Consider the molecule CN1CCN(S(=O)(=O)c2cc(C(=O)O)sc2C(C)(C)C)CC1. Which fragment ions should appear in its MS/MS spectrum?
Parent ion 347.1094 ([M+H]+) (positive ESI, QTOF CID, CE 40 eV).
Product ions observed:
30-100%: 100.1002. 5-30%: 99.0925; 141.0009; 347.1090. 0-5%: 97.0116; 167.0530.
